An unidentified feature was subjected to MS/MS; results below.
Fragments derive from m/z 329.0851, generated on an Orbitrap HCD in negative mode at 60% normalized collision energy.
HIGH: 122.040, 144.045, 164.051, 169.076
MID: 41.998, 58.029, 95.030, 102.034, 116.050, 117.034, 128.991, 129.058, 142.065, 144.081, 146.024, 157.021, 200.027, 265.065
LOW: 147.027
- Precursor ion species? [M-H]-
- So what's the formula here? C18H16ClFN2O
- Detected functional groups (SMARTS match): amide; benzene ring; indole; aryl fluoride; aryl chloride
- Canonical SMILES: O=C(CCc1ccc2[nH]ccc2c1)NCc1ccc(F)c(Cl)c1
- Chemical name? N-[(3-CHLORO-4-FLUOROPHENYL)METHYL]-3-(1H-INDOL-5-YL)PROPANAMIDE
